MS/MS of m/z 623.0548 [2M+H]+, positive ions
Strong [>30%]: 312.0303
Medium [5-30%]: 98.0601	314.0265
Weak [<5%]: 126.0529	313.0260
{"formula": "C13H11Cl2N3O2", "precursor_ion": "C26H23Cl4N6O4+", "smiles": "CN1CC(c2nc(-c3cc(Cl)cc(Cl)c3)no2)CC1=O", "instrument": "Bruker timsTOF Pro 2", "collision_energy": "stepped 20/40/60 eV", "ccs": "222.3"}
